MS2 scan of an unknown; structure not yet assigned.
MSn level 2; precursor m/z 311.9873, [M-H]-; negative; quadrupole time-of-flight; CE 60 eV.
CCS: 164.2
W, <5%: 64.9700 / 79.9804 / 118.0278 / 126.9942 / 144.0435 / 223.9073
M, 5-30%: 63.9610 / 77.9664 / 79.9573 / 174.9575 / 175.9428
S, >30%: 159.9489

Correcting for [M-H]-, the parent compound comes out at 311.9873 + 1.0073 = 312.9946 Da.
Formula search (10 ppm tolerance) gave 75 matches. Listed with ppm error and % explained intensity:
C10H13Cl2NO4S +1.1 ppm, 99%
C9H13ClNO5PS +1.7 ppm, 99%
C6H14ClFNO6PS -2.0 ppm, 97%
C7H14Cl2FNO5S -2.6 ppm, 97%
C8H9ClFN3O5S +3.3 ppm, 99%
Fragment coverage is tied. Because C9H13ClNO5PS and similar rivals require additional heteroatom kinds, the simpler C10H13Cl2NO4S is chosen (+1.1 ppm; RDBE 4).
The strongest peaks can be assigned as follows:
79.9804 H2NO2S-, loss of C10H10Cl2O2
79.9573 O3S-, loss of C10H12Cl2NO
77.9664 NO2S-, loss of C10H12Cl2O2
64.9700 HO2S-, loss of C10H11Cl2NO2
63.9610 O2S-, loss of C10H12Cl2NO2
The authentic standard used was 3,4-dichloro-N-(2-hydroxypropyl)-2-methoxybenzene-1-sulfonamide, C10H13Cl2NO4S, SMILES COc1c(S(=O)(=O)NCC(C)O)ccc(Cl)c1Cl.
